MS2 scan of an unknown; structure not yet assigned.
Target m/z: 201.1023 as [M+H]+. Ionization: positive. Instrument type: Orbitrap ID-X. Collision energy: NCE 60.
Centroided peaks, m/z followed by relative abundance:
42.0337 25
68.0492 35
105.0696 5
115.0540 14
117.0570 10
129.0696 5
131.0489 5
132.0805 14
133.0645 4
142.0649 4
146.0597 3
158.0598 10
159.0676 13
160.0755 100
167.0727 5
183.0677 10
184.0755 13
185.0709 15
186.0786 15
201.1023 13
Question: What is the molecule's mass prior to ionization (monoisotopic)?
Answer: 200.0950
Question: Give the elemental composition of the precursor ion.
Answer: C12H13N2O+
Question: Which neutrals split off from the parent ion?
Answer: CH3 (a methyl radical) to 186.0786, H3N (ammonia) to 184.0755, C2H3N (acetonitrile) to 160.0755
Question: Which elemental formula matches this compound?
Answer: C12H12N2O
Question: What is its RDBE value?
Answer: 8
Question: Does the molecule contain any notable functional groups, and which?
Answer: phenol; benzene ring; indole
Question: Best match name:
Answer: harmalol
Question: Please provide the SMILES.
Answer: CC1=NCCc2c1[nH]c1cc(O)ccc21
